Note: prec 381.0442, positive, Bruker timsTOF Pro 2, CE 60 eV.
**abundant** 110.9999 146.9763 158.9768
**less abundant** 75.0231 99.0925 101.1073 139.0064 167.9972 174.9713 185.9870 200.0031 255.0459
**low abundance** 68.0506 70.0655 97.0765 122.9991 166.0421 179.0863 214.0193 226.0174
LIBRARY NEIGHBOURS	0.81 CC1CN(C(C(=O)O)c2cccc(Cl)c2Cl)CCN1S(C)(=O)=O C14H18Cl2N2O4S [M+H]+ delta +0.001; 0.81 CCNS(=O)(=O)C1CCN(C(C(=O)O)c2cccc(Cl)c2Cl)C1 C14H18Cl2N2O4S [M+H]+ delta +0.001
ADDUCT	[M+H]+
FORMULA	C14H18Cl2N2O4S
GROUPS	carboxylic acid, tertiary amine, sulfonamide, benzene ring, aryl chloride
NAME	2-(2,3-dichlorophenyl)-2-(4-methanesulfonyl-1,4-diazepan-1-yl)acetic acid
SMILES	CS(=O)(=O)N1CCCN(C(C(=O)O)c2cccc(Cl)c2Cl)CC1
